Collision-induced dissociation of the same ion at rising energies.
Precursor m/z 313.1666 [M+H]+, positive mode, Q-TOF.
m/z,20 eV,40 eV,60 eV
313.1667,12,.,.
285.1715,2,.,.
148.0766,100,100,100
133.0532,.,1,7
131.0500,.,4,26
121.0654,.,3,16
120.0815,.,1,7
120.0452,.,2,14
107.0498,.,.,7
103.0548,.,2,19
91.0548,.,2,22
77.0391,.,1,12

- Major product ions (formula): 148.0766 C9H10NO+; 131.0500 C9H7O+; 121.0654 C8H9O+; 120.0452 C7H6NO+; 103.0548 C8H7+; 91.0548 C7H7+; 77.0391 C6H5+
- Composition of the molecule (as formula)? C17H20N4O2
- Structure, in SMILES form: O=C(Nc1cnn(CC2CC2)c1)C1NCCOc2ccccc21
